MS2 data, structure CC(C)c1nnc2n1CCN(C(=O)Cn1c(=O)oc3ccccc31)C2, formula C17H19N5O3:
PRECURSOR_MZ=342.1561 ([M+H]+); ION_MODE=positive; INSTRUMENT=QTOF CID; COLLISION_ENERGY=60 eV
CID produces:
77.040 999 C6H5+
165.114 427 C8H13N4+
148.040 309 C8H6NO2+
138.104 231 C7H12N3+
124.088 192 C6H10N3+
104.051 137 C7H6N+
151.099 101 C7H11N4+
125.096 78
112.088 63 C5H10N3+
96.056 47 C4H6N3+
111.080 45
167.129 39 C8H15N4+
123.080 34
110.072 28 C5H8N3+
